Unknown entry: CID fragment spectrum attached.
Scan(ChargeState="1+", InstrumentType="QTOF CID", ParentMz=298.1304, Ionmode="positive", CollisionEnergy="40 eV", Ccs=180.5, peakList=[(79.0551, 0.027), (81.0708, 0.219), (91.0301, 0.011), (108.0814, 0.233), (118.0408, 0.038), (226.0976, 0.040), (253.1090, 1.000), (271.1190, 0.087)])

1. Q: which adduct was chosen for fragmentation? [M+H]+
2. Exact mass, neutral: 297.1226
3. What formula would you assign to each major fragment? 271.1190 C14H15N4O2+; 253.1090 C14H13N4O+; 226.0976 C13H12N3O+; 118.0408 C6H4N3+; 108.0814 C7H10N+; 81.0708 C6H9+
4. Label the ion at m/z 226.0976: C13H12N3O+
5. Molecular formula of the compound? C15H15N5O2
6. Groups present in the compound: amide; nitrile; pyridine
7. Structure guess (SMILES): c1(-c2noc(C3(C#N)CCCCC3)n2)ccc(C(N)=O)nc1
